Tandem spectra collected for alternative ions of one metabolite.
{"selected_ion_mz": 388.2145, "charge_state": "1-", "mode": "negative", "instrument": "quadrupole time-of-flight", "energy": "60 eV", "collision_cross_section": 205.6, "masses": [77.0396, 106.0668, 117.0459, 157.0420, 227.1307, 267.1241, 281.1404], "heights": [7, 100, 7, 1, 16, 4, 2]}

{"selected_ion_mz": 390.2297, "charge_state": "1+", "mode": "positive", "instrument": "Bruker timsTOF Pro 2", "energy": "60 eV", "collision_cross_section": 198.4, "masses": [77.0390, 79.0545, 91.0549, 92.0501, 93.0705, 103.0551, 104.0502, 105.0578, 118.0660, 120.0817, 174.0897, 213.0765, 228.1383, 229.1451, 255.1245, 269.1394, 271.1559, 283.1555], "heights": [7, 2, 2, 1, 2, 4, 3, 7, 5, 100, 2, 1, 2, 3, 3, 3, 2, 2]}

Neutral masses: 389.2218 from 388.2145 as [M-H]-, 389.2224 from 390.2297 as [M+H]+.
Question: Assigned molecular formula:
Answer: C23H27N5O
Question: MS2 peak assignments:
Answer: from the [M+H]+ precursor, 120.0817 C8H10N+, 118.0660 C8H8N+, 105.0578 C7H7N+, 103.0551 C8H7+, 77.0390 C6H5+
Question: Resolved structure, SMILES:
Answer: CN(CCC(=O)Nc1cccc(-c2nnc3n2CCCCC3)c1)c1ccccc1
